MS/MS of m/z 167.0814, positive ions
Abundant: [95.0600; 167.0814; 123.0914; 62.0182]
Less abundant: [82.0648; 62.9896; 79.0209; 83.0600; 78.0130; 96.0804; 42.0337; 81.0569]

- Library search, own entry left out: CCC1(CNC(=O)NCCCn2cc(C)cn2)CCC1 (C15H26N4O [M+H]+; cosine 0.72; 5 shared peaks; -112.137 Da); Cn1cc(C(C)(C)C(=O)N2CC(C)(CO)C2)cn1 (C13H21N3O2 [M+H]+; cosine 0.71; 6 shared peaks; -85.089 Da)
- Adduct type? [M+H]+
- Monoisotopic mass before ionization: 166.0742
- Anyone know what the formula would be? C8H10N2O2
- What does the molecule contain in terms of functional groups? carboxylic acid, pyrazole
- Connectivity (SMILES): Cn1ncc(C2CC2)c1C(=O)O
- Which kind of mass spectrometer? Orbitrap ID-X
- Which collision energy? 30% (normalized)
